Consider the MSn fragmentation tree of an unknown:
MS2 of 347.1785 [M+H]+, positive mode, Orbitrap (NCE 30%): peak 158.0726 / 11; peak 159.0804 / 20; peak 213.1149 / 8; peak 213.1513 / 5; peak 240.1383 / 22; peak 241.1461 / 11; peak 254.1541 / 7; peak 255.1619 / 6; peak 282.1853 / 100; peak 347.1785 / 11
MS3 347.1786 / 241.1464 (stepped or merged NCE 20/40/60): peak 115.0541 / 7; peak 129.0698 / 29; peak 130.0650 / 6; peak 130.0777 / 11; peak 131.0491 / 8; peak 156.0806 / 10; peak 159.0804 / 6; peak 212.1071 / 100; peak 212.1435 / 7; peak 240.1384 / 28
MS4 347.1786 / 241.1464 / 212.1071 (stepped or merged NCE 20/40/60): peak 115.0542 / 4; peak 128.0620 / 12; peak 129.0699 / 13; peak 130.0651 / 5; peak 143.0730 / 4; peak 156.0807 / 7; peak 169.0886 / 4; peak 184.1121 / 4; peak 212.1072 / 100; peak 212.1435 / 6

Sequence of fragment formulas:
C19H27N2O2S+, minus C3H8NOS gives C16H19NO+, minus C2H5 gives C14H14NO+
- Chemical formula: C19H26N2O2S
- Give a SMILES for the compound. N=S1(=O)CCCC2(CCCN2C(=O)c2cccc(C3CCC3)c2)C1
